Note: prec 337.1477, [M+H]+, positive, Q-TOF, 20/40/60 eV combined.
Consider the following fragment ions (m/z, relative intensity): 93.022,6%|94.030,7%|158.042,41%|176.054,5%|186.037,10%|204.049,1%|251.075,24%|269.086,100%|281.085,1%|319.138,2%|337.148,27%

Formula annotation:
C16H18F2N4O2
Structure, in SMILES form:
CC(C1CC1)n1cc(NC(=O)c2cccc(OCC(F)F)n2)cn1
